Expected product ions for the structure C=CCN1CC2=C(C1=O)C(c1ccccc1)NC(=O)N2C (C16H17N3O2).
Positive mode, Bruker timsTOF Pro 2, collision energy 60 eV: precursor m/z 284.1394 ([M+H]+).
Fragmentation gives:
BEGIN PEAKS
productMz 80.051; i 117; ion C5H6N+
productMz 81.046; i 187; ion C4H5N2+
productMz 82.054; i 121; ion C4H6N2+
productMz 91.055; i 999; ion C7H7+
productMz 106.066; i 547; ion C7H8N+
productMz 109.041; i 256; ion C5H5N2O+
productMz 110.048; i 117; ion C5H6N2O+
productMz 115.055; i 462; ion C9H7+
productMz 128.063; i 208; ion C10H8+
productMz 129.070; i 126; ion C10H9+
productMz 134.061; i 286; ion C8H8NO+
productMz 136.051; i 143; ion C6H6N3O+
productMz 138.066; i 128; ion C6H8N3O+
productMz 143.074; i 213; ion C10H9N+
productMz 165.053; i 229; ion C7H7N3O2+
END PEAKS
CCS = 164.0
